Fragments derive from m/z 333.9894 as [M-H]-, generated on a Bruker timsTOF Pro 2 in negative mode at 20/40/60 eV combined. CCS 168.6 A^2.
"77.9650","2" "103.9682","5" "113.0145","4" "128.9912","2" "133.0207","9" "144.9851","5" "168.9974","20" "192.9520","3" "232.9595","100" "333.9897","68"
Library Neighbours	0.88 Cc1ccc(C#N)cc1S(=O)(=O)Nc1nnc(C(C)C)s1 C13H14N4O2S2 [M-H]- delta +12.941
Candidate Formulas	C11H11ClFN3O2S2 (+0.5 ppm), C16H5ClF3NO2 (+1.7 ppm), C15H8F2NO2PS (-4.4 ppm); 96 CHNOPSFCl formulas within 10 ppm
Formula	C11H11ClFN3O2S2
Groups	sulfonamide, benzene ring, aryl fluoride, aryl chloride
Smiles	CC(C)c1nnc(NS(=O)(=O)c2cc(F)ccc2Cl)s1
